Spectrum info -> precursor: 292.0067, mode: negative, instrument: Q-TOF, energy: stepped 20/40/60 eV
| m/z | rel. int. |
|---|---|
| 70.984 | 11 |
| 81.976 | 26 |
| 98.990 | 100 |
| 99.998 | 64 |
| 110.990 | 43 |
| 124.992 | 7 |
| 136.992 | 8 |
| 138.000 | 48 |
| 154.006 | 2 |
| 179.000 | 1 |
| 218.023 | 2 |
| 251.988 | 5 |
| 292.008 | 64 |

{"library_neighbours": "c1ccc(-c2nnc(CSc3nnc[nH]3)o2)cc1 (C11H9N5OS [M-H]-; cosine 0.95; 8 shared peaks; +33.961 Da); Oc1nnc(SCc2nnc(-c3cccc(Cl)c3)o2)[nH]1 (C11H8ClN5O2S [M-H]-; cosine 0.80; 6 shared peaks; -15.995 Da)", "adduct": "[M-H]-", "formula": "C11H8ClN5OS", "smiles": "n1c[nH]c(SCc2nnc(-c3ccc(Cl)cc3)o2)n1", "name": "2-(4-chlorophenyl)-5-[(4H-1,2,4-triazol-3-ylsulfanyl)methyl]-1,3,4-oxadiazole"}
